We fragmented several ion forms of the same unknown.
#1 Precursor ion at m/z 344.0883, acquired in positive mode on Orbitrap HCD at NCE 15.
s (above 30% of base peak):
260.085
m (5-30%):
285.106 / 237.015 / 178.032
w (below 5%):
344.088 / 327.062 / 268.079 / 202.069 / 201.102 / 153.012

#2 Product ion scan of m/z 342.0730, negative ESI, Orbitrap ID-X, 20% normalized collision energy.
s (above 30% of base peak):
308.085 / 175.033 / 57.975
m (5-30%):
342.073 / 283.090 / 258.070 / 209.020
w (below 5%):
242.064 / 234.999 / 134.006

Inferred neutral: 343.0810 from 344.0883 as [M+H]+, 343.0803 from 342.0730 as [M-H]-
Q: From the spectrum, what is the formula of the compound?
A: C17H17N3OS2
Q: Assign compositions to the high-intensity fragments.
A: from the [M-H]- precursor, 283.090 C16H15N2OS-; 258.070 C13H12N3OS-; 209.020 C9H9N2S2-; 175.033 C9H7N2S-; 57.975 CNS-
Q: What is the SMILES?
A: CC1=C(C(=O)Nc2ccccc2C)C(c2cccs2)NC(=S)N1
